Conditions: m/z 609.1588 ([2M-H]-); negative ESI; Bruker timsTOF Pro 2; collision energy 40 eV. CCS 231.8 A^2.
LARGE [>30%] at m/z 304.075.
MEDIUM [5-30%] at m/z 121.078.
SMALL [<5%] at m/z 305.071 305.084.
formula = C14H15N3O3S
fragments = 121.078 C7H9N2-
rdbe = 9
smiles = Cn1cc(C2C(C(=O)O)CC(=O)N2Cc2ccsc2)cn1
